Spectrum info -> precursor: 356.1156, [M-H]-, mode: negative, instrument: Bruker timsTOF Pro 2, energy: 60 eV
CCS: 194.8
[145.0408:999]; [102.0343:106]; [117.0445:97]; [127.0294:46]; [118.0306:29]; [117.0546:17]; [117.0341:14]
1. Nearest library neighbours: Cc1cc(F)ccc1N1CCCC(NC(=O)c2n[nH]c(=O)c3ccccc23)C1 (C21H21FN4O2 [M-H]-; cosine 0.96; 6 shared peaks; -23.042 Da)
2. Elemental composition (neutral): C20H15N5O2
3. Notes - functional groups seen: amide; benzene ring; pyrimidine
4. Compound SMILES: c1c(NC(=O)c2n[nH]c(=O)c3ccccc23)cccc1-c1ccnc(C)n1
